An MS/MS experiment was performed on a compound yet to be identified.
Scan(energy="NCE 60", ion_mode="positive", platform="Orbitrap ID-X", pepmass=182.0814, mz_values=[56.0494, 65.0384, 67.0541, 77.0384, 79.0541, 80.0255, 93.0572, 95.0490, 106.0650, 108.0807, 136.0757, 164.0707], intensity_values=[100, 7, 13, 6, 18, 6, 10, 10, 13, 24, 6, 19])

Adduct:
[M+H]+
What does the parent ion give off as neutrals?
H2O (water) to 164.0707
Top-ranked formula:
C9H11NO3
SMILES:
Cc1cc(C)n(C)c(=O)c1C(=O)O
